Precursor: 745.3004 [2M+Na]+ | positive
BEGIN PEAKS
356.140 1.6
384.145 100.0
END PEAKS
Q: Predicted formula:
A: C17H20FN5O3
Q: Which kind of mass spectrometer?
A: Bruker timsTOF Pro 2
Q: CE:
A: 20 eV
Q: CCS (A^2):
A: 265.2
